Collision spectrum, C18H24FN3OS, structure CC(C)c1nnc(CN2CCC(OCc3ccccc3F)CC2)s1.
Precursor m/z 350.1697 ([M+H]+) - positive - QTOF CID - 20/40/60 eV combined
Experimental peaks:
strong (>30%): 109.046 222.130
medium (5-30%): 98.097 350.171
weak (<5%): 83.030 112.076
